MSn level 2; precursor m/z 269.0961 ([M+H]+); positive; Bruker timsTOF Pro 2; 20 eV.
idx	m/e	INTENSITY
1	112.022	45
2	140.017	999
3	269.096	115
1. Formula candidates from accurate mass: C12H16N2O3S (+2.5 ppm), C11H21ClO3S (-4.4 ppm), C15H12F4 (+4.9 ppm), C11H19Cl2FN2 (-7.9 ppm), C14H17ClO3 (+8.2 ppm); 28 CHNOPSFCl formulas within 10 ppm
2. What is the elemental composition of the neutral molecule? C12H16N2O3S
3. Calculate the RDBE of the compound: 6
4. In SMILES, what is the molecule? O=C(O)C1CCCN(C(=O)CCc2cscn2)C1
5. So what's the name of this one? 1-[3-(1,3-thiazol-4-yl)propanoyl]piperidine-3-carboxylic acid
